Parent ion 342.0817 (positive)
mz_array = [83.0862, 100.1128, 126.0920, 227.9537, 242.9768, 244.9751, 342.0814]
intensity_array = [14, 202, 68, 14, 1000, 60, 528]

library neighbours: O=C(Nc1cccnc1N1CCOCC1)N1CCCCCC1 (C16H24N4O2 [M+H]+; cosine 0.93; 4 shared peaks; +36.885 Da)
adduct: [M+H]+
formula: C14H20BrN3O2
fragments: 242.9768 C8H8BrN2O2+, 126.0920 C7H12NO+, 100.1128 C6H14N+
smiles: CCC1CCCN1C(=O)Nc1cnc(OC)c(Br)c1C
instrument: Bruker timsTOF Pro 2
collision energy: 20 eV
ccs: 173.5
